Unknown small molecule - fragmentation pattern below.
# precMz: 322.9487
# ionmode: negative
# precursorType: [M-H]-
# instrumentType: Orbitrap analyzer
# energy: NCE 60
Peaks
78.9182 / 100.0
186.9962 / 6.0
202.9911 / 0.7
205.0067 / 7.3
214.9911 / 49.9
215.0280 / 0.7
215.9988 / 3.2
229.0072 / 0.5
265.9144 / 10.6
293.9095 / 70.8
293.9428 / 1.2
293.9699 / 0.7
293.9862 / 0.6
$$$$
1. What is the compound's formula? C12H9BrN2O2S
2. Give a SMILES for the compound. CCOc1c(Br)ccc2c1sc1nc[nH]c(=O)c12
